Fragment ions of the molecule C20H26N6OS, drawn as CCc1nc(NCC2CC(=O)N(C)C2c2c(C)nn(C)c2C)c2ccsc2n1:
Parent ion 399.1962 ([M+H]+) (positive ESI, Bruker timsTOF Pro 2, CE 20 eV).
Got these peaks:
Abundant, > 30 %: 110.0609, 399.1972, 208.1452, 192.0597. Less abundant, 5–30 %: 289.1121, 220.1450, 180.0596. Low abundance, ≤ 5 %: 368.1535, 291.1095, 258.0690.
CCS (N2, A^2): 199.1
